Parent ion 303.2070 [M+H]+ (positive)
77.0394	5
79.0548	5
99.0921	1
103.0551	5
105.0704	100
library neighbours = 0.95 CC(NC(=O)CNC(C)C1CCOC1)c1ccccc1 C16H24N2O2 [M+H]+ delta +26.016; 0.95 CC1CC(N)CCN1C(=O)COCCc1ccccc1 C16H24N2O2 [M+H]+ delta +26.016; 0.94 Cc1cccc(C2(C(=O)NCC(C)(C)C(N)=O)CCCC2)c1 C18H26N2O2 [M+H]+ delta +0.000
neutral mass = 302.1994
candidate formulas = C18H26N2O2 (+1.0 ppm), C11H26N8S (-1.3 ppm), C13H27ClN6 (+3.8 ppm), C16H25F3N2 (+9.1 ppm); 11 CHNOPSFCl formulas within 10 ppm
formula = C18H26N2O2
fragments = 105.0704 C8H9+, 103.0551 C8H7+, 79.0548 C6H7+, 77.0394 C6H5+
diagnostic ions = 77.0394 = phenyl
groups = amide; tertiary amine; benzene ring
smiles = Cc1ccccc1CN1CCCN(C(=O)C2CCOC2)CC1
instrument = Bruker timsTOF Pro 2
collision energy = 40 eV
ccs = 170.0
